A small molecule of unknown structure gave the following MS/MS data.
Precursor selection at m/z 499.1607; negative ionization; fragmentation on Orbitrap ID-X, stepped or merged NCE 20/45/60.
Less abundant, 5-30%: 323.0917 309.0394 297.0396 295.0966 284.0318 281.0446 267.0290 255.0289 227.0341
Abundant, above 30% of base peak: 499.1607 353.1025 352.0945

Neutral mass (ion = [M-H]-): 499.1607 + 1.0073 = 500.1680 Da.
5 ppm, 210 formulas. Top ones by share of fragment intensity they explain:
C21H33N4O4PS2 -0.2 ppm, 84%
C15H32F3N4O7PS -0.3 ppm, 93%
C26H28O10 -0.5 ppm, 100%
C20H29FN6O4S2 +0.8 ppm, 92%
Selected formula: C26H28O10 (error -0.5 ppm, RDBE 13).
Can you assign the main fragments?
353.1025 C20H17O6-, loss of an anhydro-deoxyhexose (C6H10O4)
352.0945 C20H16O6-, loss of C6H11O4
309.0394 C17H9O6-, loss of C9H18O4
295.0966 C18H15O4-, loss of C8H12O6
281.0446 C16H9O5-, loss of C10H18O5
Predicted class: Phenylpropanoids and polyketides / Flavonoids
Identification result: Baohuoside II (C26H28O10) with SMILES CC(C)=CCc1c(O)cc(O)c2c(=O)c(OC3OC(C)C(O)C(O)C3O)c(-c3ccc(O)cc3)oc12.
